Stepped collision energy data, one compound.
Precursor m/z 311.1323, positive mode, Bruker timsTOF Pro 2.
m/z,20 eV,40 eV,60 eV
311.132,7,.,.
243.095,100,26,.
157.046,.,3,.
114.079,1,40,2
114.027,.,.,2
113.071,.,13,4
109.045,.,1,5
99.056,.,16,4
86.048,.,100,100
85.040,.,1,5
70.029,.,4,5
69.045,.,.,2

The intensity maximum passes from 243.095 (C11H13F2N2O2+) at low energy to 86.048 (C3H6N2O+) at high energy.
ADDUCT	[M+H]+
FRAGMENTS	243.095 C11H13F2N2O2+, 114.079 C5H10N2O+, 113.071 C5H9N2O+, 99.056 C4H7N2O+, 86.048 C3H6N2O+
FORMULA	C14H16F2N4O2
SMILES	O=C(NCCOc1ccc(F)cc1F)NCCn1ccnc1
